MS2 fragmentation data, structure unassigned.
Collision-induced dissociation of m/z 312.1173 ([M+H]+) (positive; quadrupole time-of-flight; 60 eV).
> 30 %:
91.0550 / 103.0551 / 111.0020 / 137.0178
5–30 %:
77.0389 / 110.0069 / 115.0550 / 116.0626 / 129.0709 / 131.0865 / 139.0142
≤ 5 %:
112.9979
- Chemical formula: C17H17N3OS
- Best-matching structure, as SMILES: O=C(NCc1cn2ccsc2n1)C1(c2ccccc2)CCC1
